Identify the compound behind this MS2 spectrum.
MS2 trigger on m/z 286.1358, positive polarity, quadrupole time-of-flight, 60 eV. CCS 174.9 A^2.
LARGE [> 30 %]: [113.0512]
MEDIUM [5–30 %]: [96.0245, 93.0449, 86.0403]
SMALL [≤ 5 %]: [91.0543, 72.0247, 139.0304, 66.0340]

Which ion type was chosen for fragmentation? [M+H]+
What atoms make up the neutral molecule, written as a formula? C16H16FN3O
Proposed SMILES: C(=O)(NCC1CC1c1ccccc1)Nc1ccncc1F
